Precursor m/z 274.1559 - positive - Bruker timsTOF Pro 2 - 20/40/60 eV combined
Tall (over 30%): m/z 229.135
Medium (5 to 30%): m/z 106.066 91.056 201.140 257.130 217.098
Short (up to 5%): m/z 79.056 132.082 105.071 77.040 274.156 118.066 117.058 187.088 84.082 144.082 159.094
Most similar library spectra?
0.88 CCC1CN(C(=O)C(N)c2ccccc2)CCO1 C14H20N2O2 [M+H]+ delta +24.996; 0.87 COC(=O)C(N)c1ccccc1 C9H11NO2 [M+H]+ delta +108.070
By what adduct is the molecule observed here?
[M+H]+
Candidate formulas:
C13H24NO3P (-2.8 ppm), C15H19N3O2 (+3.3 ppm), C9H21F2N3O4 (-5.1 ppm), C10H19F4N3O (+8.0 ppm), C10H17F2N7 (-10.0 ppm); 14 CHNOPSFCl formulas within 10 ppm
Formula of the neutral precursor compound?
C15H19N3O2
Formula, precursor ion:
C15H20N3O2+
Note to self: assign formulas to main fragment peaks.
257.130 C15H17N2O2+; 229.135 C14H17N2O+; 217.098 C12H13N2O2+; 201.140 C13H17N2+; 132.082 C9H10N+; 106.066 C7H8N+; 91.056 C7H7+; 79.056 C6H7+
Detected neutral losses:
H3N (ammonia) to 257.130, CH3NO (formamide (or NH3 + CO)) to 229.135
Which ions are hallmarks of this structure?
91.056 = benzyl/tropylium
Resolved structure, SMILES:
NC(C(=O)N1CCN(C2CC2)C(=O)C1)c1ccccc1
